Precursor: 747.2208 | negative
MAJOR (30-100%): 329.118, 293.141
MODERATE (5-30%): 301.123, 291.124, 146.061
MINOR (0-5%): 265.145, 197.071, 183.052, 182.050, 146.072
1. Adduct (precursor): [2M-H]-
2. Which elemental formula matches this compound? C18H19ClN4O3
3. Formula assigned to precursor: C36H37Cl2N8O6-
4. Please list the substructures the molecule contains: carboxylic acid, amide, benzene ring, pyrrolidine, pyrimidine, aryl chloride
5. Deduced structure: CC(C(=O)O)c1cccc(NC(=O)c2nc(N3CCCC3)ncc2Cl)c1
6. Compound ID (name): 2-{3-[5-chloro-2-(pyrrolidin-1-yl)pyrimidine-4-amido]phenyl}propanoic acid
7. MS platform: Bruker timsTOF Pro 2
8. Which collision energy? 60 eV
9. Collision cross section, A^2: 253.0
